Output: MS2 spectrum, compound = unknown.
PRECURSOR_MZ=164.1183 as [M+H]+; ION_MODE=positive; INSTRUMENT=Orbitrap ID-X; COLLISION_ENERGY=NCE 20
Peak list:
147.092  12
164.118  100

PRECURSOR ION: C9H14N3+
FRAGMENTS: 147.092 C9H11N2+
NEUTRAL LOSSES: H3N (ammonia) to 147.092
FORMULA: C9H13N3
SMILES: NC1CCN(c2cccnc2)C1
